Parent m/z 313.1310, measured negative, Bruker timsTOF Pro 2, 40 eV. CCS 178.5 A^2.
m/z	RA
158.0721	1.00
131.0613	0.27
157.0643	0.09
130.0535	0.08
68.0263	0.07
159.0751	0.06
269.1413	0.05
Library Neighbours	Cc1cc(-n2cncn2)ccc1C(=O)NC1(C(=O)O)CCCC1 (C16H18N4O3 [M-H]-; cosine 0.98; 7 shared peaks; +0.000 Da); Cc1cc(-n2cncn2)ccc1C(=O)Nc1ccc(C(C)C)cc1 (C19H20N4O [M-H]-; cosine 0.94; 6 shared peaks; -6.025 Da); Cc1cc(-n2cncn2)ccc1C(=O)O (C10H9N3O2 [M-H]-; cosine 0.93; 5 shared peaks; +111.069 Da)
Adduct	[M-H]-
Formula	C16H18N4O3
Fragments	269.1413 C15H17N4O-, 158.0721 C9H8N3-, 157.0643 C11H9O-, 68.0263 C2H2N3-
Smiles	Cc1cc(-n2cncn2)ccc1C(=O)N1CCCC(C(=O)O)C1
